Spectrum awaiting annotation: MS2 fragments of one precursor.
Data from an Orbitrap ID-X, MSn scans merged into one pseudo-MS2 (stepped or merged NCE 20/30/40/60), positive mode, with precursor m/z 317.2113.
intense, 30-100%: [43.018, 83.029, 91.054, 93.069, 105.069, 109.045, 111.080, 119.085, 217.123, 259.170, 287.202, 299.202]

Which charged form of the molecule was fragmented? [M+H-H2O]+. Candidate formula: C20H30O4. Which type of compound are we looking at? Prenol lipids. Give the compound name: Deoxyandrographolide. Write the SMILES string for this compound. CC1=C(CCC2=CCOC2=O)C2(C)CCC(O)C(C)(CO)C2CC1. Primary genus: Andrographis.
